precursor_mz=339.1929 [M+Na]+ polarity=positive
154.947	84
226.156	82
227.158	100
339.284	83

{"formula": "C20H28O3", "class": "Organooxygen compounds / Alcohols and polyols", "groups": "ketone, alcohol, epoxide", "smiles": "C=C1C2=CC(O)C(C)C1(C)CCC(C)=CCCC1(C)OC1C2=O", "instrument": "Orbitrap ID-X", "collision_energy": "45% (normalized)"}
